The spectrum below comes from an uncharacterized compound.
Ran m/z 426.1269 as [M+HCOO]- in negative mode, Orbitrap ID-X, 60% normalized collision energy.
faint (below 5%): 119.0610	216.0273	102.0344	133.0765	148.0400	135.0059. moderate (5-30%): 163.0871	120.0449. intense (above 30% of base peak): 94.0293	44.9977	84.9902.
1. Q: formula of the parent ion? C19H19F3N3O5-
2. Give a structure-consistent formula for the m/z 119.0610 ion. C7H7N2-
3. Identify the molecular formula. C18H18F3N3O3
4. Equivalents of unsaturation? 10
5. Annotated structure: c1(OC(F)(F)F)ccc(CNC(=O)c2cncc(N3CCOCC3)c2)cc1
